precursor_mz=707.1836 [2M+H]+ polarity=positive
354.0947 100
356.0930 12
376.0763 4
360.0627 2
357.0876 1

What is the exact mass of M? 353.0868
Predicted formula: C15H19N3O3S2
Calc. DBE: 8
MS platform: Bruker timsTOF Pro 2
Which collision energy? 20 eV
Collision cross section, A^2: 250.2
